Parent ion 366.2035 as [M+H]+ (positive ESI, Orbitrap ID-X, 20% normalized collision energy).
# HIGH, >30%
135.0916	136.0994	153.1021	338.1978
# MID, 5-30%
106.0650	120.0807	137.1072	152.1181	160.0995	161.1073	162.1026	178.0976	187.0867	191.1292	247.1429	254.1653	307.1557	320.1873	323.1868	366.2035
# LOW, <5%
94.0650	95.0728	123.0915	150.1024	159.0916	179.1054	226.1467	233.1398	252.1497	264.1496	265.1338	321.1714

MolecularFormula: C19H23N7O. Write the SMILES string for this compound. c1(N(C)C)cccc(CNC(=O)C(Cc2ccccc2)n2nnnc2C)n1.
